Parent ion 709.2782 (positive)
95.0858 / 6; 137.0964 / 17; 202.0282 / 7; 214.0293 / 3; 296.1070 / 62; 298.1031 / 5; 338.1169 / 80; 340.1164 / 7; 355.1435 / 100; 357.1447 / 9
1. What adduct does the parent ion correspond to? [2M+H]+
2. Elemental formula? C15H22N4O4S
3. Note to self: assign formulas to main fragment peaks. 355.1435 C15H23N4O4S+, 338.1169 C15H20N3O4S+, 137.0964 C9H13O+
4. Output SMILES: c1(C(=O)NC(CC(N)=O)C2CCCCC2)ccnc(S(N)(=O)=O)c1
5. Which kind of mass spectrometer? Bruker timsTOF Pro 2
6. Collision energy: stepped 20/40/60 eV
7. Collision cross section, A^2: 250.3
